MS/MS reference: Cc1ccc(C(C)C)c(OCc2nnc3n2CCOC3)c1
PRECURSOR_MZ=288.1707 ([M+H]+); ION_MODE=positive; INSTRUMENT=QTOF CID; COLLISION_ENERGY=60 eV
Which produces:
BEGIN PEAKS
mz=66.035; h=15
mz=82.041; h=8; label=C3H4N3+
mz=84.057; h=15; label=C3H6N3+
mz=95.048; h=38
mz=96.056; h=100; label=C4H6N3+
mz=110.061; h=23
mz=110.072; h=40; label=C5H8N3+
mz=111.079; h=23
mz=121.066; h=8; label=C8H9O+
mz=122.072; h=8; label=C6H8N3+
mz=138.067; h=99; label=C6H8N3O+
mz=139.074; h=79
END PEAKS
CCS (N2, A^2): 175.4
